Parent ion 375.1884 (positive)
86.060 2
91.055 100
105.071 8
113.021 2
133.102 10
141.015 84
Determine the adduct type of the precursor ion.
[M+H-H2O]+
Determine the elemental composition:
C24H25FN2O2
What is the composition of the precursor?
C24H24FN2O+
Major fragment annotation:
91.055 C7H7+
Deduced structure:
CN(CC1(O)CCN(Cc2ccccc2)C1)C(=O)c1ccc(F)c2ccccc12
Instrument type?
Bruker timsTOF Pro 2
Collision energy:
40 eV
Collision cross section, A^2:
194.3
